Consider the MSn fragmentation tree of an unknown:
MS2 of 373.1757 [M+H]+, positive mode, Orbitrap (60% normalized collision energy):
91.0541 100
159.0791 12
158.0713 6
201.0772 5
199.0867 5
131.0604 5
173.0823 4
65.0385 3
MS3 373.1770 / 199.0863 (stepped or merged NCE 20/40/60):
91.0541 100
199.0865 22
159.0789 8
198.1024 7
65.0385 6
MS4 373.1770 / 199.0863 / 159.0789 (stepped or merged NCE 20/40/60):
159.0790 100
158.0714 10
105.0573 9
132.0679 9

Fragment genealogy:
C21H21N6O+, minus C9H10N4 gives C12H11N2O+
formula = C21H20N6O
smiles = c1ccccc1Cn1ncc(C(=O)NCc2ccc(-n3ccnc3)nc2)c1C
